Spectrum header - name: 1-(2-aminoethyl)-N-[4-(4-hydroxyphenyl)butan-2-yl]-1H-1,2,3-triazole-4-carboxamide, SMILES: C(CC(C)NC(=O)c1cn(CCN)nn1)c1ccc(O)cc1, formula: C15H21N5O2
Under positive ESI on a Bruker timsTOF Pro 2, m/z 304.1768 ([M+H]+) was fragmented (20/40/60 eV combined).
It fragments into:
strong (>30%): 107.050 [C7H7O+] 111.056
medium (5-30%): 77.039 [C6H5+] 83.061 149.097 [C10H13O+] 156.089 [C5H10N5O+] 166.123 [C10H16NO+] 304.176 [C15H22N5O2+]
Ion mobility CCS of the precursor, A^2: 166.5
